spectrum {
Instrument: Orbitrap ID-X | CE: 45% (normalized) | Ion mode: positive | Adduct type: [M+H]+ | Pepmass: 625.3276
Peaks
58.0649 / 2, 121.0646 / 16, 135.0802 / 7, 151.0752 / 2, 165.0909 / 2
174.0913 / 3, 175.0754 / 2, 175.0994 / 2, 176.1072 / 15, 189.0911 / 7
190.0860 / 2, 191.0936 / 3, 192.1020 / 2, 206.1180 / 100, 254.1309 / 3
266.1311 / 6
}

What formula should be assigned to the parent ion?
C38H45N2O6+
Predicted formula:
C38H44N2O6
What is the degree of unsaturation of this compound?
18
Predicted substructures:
phenol, methoxy, tertiary amine, benzene ring
Substance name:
Neferine
Q: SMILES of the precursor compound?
COc1ccc(CC2c3cc(Oc4cc(CC5c6cc(OC)c(OC)cc6CCN5C)ccc4O)c(OC)cc3CCN2C)cc1
Source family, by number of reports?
Nelumbonaceae
